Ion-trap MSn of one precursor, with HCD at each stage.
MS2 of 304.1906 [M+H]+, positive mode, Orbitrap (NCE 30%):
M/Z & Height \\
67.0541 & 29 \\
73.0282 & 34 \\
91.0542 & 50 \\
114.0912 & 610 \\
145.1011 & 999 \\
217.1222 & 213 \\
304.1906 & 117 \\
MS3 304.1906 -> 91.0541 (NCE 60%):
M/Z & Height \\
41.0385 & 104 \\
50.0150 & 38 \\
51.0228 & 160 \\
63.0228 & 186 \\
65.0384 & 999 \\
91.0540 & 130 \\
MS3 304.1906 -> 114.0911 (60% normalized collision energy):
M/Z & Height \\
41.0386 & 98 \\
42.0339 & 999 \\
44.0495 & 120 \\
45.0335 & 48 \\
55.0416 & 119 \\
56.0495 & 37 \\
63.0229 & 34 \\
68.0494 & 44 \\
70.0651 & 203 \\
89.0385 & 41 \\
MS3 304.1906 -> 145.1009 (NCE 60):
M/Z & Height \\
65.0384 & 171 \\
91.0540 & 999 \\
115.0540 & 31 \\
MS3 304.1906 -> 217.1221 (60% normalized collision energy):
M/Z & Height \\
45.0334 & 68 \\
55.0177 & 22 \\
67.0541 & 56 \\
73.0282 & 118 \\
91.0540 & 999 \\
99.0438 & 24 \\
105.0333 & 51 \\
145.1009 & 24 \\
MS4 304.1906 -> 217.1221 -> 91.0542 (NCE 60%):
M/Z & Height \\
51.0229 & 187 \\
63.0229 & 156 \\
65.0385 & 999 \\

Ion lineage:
C18H26NO3+ -(C11H19NO3)-> C7H7+
C18H26NO3+ -(C12H14O2)-> C6H12NO+
C18H26NO3+ -(C7H13NO3)-> C11H13+
C18H26NO3+ -(C4H9NO)-> C14H17O2+ -(C7H10O2)-> C7H7+
{"formula": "C18H25NO3", "smiles": "O=C(OCCN1CCOCC1)C1(c2ccccc2)CCCC1", "name": "2-(4-morpholinyl)ethyl 1-phenylcyclopentanecarboxylate"}
